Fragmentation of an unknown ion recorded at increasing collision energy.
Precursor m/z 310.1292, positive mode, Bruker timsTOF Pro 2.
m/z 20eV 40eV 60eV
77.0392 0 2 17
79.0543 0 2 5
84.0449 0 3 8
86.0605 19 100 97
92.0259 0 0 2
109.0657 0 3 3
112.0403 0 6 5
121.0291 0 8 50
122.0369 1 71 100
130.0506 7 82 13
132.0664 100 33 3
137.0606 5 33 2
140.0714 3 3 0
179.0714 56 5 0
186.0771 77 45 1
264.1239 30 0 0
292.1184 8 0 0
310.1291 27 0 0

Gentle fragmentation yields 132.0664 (C5H10NO3+) as the main ion, while stronger fragmentation makes 122.0369 (C7H6O2+) the main ion.
Adduct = [M+H]+
Fragments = 264.1239 C14H18NO4+, 186.0771 C8H12NO4+, 179.0714 C10H11O3+, 137.0606 C8H9O2+, 132.0664 C5H10NO3+, 130.0506 C5H8NO3+, 122.0369 C7H6O2+, 121.0291 C7H5O2+
Formula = C15H19NO6
Smiles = COc1ccccc1OCCC(=O)N1CCOCC1C(=O)O
